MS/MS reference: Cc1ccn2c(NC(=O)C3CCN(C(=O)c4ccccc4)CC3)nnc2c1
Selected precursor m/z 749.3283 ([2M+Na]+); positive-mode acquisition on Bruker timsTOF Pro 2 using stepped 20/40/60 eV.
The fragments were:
strong (>30%): 386.160 [C20H21N5NaO2+]
medium (5-30%): 140.071 [C7H10NO2+]
weak (<5%): 166.100
